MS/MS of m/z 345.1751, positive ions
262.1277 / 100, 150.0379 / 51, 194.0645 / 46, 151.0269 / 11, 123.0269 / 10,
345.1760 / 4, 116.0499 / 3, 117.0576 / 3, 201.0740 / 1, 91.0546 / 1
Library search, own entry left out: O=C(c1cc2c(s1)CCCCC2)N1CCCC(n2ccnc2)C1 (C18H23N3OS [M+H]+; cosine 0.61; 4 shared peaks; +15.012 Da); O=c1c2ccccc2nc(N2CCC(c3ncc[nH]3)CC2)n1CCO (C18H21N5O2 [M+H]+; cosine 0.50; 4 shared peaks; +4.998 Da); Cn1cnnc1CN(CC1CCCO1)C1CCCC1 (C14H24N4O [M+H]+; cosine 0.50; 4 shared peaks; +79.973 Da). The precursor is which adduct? [M+H]+. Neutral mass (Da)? 344.1671. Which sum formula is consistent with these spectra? C18H24N4OS. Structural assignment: C1CCCC1Sc1ccc(C)cc1C(=O)NCCn1cnnc1C. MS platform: Bruker timsTOF Pro 2. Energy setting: stepped 20/40/60 eV. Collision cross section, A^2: 185.9.
